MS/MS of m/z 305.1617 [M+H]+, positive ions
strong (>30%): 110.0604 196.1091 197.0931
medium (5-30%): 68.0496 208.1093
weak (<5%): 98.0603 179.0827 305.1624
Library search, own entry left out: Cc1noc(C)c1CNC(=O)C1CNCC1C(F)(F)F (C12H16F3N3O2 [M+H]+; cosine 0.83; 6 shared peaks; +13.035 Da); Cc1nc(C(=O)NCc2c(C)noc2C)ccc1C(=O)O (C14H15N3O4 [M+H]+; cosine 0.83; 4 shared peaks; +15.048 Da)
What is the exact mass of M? 304.1535
Candidate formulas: C12H21FN4O4 (-0.9 ppm), C13H25N2O4P (-2.5 ppm), C15H20N4O3 (+2.9 ppm), C12H24ClF3N2O (+4.9 ppm); 10 CHNOPSFCl formulas within 5 ppm
Best-fit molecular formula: C15H20N4O3
Connectivity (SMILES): Cc1noc(C)c1CNC(=O)c1n[nH]c2c1CC(C)OC2C
Instrument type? Orbitrap ID-X
Energy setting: NCE 20%
